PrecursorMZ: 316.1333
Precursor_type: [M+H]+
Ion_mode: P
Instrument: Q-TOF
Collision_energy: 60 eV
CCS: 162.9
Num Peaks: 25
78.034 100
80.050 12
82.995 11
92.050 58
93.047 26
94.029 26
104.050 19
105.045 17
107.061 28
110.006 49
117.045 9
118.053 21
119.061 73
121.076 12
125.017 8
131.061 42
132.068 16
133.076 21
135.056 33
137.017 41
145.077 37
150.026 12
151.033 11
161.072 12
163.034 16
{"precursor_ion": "C13H22N3O4S+", "formula": "C13H21N3O4S", "rdbe": "5", "groups": "aniline nitrogen, sulfonamide, pyridine, morpholine", "smiles": "CC(C)OCC1CN(c2ncccc2S(N)(=O)=O)CCO1"}
